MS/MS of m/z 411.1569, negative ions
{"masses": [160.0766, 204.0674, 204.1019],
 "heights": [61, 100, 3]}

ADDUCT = [M+HCOO]-
NEUTRAL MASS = 366.1580
FORMULA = C21H22N2O4
FRAGMENTS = 204.1019 C12H14NO2-; 204.0674 C11H10NO3-; 160.0766 C10H10NO-
SMILES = c1ccc(C(=O)OCC(=O)NC(C)c2ccccc2)cc1N1CCCC1=O
INSTRUMENT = Bruker timsTOF Pro 2
COLLISION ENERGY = 40 eV
CCS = 197.2
